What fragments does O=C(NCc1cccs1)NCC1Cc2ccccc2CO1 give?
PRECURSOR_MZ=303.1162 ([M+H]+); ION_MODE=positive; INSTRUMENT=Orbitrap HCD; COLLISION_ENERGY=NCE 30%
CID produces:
97.010,27% (C5H5S+)
105.070,9% (C8H9+)
117.070,10% (C9H9+)
119.085,9% (C9H11+)
129.070,4% (C10H9+)
146.096,71% (C10H12N+)
147.080,7% (C10H11O+)
164.107,100% (C10H14NO+)
